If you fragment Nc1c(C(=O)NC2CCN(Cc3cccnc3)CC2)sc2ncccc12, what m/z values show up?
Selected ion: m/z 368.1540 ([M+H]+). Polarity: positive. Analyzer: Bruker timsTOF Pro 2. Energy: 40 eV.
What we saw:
- big peaks (30-100%): 177.0126 [C8H5N2OS+]
- mid-size peaks (5-30%): 82.0662 [C5H8N+]	92.0506 [C6H6N+]	94.0660 [C6H8N+]	149.0177 [C7H5N2S+]	175.1236 [C11H15N2+]	218.1298 [C12H16N3O+]
- small peaks (0-5%): 151.0332 [C7H7N2S+]
